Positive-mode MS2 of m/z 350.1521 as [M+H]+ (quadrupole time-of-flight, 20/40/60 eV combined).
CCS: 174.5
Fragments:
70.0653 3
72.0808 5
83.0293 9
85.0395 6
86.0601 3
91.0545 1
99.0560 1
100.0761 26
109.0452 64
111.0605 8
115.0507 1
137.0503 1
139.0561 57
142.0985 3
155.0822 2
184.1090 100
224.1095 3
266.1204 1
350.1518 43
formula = C17H20FN3O4
smiles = COc1ccc(F)cc1CC(=O)N1CC(C)OC(c2nnc(C)o2)C1
